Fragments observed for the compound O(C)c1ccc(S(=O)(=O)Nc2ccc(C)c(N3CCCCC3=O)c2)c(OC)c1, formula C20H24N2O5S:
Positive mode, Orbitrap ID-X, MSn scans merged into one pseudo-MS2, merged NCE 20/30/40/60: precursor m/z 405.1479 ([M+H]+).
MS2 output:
+++ (over 30%) | 125.059 [C7H9O2+] 133.076 [C8H9N2+] 153.054 187.123 [C12H15N2+] 201.022 [C8H9O4S+] 203.118 [C12H15N2O+] 204.126 [C12H16N2O+] 219.149 267.080 [C12H15N2O3S+] 405.147 [C20H25N2O5S+]
++ (5 to 30%) | 77.038 [C6H5+] 79.018 [C5H3O+] 92.026 [C6H4O+] 106.065 [C7H8N+] 107.013 122.036 [C7H6O2+]
